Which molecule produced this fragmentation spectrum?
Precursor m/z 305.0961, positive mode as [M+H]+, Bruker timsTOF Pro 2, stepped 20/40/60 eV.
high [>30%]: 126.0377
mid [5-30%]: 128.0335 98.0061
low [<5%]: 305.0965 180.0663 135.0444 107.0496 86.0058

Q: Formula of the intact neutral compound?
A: C15H16N2O3S
Q: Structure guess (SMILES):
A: CC(C)(NC(=O)Cc1ccc(C(=O)O)cc1)c1nccs1
